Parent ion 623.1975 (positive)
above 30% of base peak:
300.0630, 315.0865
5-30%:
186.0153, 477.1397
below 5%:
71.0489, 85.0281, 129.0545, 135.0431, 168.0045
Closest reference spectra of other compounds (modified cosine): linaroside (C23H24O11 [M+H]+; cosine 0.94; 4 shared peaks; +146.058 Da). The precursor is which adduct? [M+H]+. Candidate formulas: C31H37ClF2N2O3S2 (0.0 ppm), C29H34O15 (+0.7 ppm), C24H41Cl2F5O6S (-3.0 ppm); 490 CHNOPSFCl formulas within 5 ppm. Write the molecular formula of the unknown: C29H34O15. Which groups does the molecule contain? phenol, alcohol, methoxy, glycoside, benzene ring. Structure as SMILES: COc1ccc(-c2cc(=O)c3c(O)c(OC)c(OC4OC(COC5OC(C)C(O)C(O)C5O)C(O)C(O)C4O)cc3o2)cc1. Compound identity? Pectolinarin. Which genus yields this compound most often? Cirsium. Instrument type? Orbitrap ID-X. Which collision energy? NCE 15/20/60 merged.
